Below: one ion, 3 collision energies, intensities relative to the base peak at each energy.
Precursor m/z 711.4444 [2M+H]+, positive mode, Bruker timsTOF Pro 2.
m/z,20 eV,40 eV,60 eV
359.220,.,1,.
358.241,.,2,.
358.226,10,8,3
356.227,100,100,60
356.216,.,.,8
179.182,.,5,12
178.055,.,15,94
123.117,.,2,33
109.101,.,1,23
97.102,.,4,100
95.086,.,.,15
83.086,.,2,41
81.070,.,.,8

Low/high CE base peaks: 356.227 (C19H34NO3S+) / 97.102 (C7H13+).
FRAGMENTS: 356.227 C19H34NO3S+; 179.182 C13H23+; 178.055 C6H12NO3S+; 123.117 C9H15+; 109.101 C8H13+; 97.102 C7H13+; 95.086 C7H11+; 83.086 C6H11+
FORMULA: C19H33NO3S
SMILES: O=C(NCC1(C2CCCCC2)CCCCC1)C1CCCCS1(=O)=O
NAME: N-({[1,1'-bi(cyclohexane)]-1-yl}methyl)-1,1-dioxo-1lambda6-thiane-2-carboxamide
